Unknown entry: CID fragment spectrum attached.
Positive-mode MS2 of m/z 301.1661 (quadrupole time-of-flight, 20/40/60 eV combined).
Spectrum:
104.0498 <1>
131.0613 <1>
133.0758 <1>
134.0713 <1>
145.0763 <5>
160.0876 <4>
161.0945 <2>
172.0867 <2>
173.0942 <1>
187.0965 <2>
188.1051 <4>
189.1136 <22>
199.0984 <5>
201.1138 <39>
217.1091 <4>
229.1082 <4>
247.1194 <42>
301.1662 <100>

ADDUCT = [M+H]+
NEUTRAL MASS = 300.1586
FRAGMENTS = 247.1194 C12H15N4O2+, 201.1138 C11H13N4+, 189.1136 C10H13N4+
FORMULA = C16H20N4O2
RDBE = 9
SMILES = Cc1nnc(-c2cccc(NC(=O)COCC3CC3)c2)n1C
NAME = 2-(cyclopropylmethoxy)-N-[3-(4,5-dimethyl-4H-1,2,4-triazol-3-yl)phenyl]acetamide
